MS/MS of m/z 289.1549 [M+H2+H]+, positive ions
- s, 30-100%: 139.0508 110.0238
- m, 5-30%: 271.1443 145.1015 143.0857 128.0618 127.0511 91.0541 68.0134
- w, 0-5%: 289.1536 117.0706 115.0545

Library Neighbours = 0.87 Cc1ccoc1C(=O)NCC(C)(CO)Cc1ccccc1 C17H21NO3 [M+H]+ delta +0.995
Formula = C16H18N2O3
Precursor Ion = C16H21N2O3+
Fragments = 271.1443 C16H19N2O2+; 139.0508 C6H7N2O2+; 110.0238 C5H4NO2+
Smiles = Cc1ocnc1C(=O)NCC1CCOC1c1ccccc1
Instrument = Bruker timsTOF Pro 2
Collision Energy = stepped 20/40/60 eV
Ccs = 164.3
